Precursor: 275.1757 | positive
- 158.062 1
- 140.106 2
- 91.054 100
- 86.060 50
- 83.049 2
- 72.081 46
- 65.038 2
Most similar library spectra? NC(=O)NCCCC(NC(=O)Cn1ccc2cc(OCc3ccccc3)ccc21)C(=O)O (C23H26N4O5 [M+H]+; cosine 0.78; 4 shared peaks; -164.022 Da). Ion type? [M+H-H2O]+. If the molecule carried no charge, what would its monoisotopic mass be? 292.1787. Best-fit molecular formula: C16H24N2O3. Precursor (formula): C16H23N2O2+. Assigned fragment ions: 91.054 C7H7+; 86.060 C4H8NO+; 72.081 C4H10N+. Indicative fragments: 91.054 = benzyl/tropylium. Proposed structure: CCCC(NC(=O)Cc1ccccc1)C(=O)NCC(C)O. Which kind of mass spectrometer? Bruker timsTOF Pro 2. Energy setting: 40 eV. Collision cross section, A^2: 165.6.
